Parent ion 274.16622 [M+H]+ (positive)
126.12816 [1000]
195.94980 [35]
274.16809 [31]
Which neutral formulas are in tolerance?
C14H19N5O (-0.1 ppm), C6H21ClFN9 (-1.1 ppm), C11H20FN5O2 (-4.2 ppm), C13H23NO5 (+4.8 ppm); 6 CHNOPSFCl formulas within 5 ppm
What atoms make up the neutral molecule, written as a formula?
C14H19N5O
Deduced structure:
o1nc(-c2ccncn2)nc1CN1CCC(C)(C)CC1
MS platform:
Orbitrap ID-X
Energy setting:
15% (normalized)
